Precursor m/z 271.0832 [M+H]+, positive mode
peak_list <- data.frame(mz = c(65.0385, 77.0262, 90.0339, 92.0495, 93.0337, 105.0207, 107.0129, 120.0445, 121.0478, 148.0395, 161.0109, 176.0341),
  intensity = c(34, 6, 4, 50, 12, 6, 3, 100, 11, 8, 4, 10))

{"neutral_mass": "270.0753", "formula": "C13H10N4O3", "fragments": "176.0341 C9H6NO3+, 120.0445 C7H6NO+, 92.0495 C6H6N+", "rdbe": "11", "groups": "amide; benzene ring", "smiles": "Cn1c(=O)oc2c(C(=O)Nc3cnccn3)cccc21", "instrument": "Bruker timsTOF Pro 2", "collision_energy": "60 eV", "ccs": "156.9"}
